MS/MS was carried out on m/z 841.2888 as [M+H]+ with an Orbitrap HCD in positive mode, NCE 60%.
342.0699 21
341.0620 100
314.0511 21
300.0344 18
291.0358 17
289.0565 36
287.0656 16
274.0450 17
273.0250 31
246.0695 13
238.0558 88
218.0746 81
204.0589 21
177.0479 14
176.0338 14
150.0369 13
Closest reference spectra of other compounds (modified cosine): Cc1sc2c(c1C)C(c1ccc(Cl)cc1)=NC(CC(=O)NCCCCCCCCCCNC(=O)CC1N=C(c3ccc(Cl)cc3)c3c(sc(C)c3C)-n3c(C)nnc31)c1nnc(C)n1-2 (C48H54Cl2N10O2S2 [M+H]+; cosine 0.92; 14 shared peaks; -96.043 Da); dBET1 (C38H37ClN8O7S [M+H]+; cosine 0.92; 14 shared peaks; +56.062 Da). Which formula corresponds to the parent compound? C42H45ClN8O7S. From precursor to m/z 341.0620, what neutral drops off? C25H32N4O7. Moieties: amide; imide; benzene ring; thiophene; aryl chloride; long alkyl chain. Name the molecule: dBET6. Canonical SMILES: Cc1sc2c(c1C)C(c1ccc(Cl)cc1)=NC(CC(=O)NCCCCCCCCNC(=O)COc1cccc3c1C(=O)N(C1CCC(=O)NC1=O)C3=O)c1nnc(C)n1-2.
